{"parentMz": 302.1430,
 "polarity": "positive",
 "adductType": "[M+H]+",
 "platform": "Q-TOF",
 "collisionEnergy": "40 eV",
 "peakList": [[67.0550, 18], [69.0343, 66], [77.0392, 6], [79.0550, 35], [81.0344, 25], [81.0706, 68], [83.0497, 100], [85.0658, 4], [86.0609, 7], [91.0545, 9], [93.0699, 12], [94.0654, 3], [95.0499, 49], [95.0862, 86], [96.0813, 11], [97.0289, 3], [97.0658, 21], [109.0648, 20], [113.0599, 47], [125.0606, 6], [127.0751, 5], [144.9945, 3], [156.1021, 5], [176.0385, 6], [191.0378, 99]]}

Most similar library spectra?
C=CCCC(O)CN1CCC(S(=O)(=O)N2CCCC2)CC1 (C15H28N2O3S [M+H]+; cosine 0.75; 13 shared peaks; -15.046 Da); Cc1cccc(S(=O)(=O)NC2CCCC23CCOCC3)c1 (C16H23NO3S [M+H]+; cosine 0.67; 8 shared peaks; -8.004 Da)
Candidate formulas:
C14H23NO4S (+3.1 ppm), C12H25F2NOS2 (+3.9 ppm), C13H26Cl2FNO (-6.1 ppm); 27 CHNOPSFCl formulas within 10 ppm
Provide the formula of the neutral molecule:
C14H23NO4S
Loss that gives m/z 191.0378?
C7H13N
Proposed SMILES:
CC1=C(C)CN(S(=O)(=O)CC2CC3COCC3O2)CC1
Q: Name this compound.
rac-1-{[(3aR,6aR)-hexahydrofuro[2,3-c]furan-2-yl]methanesulfonyl}-4,5-dimethyl-1,2,3,6-tetrahydropyridine
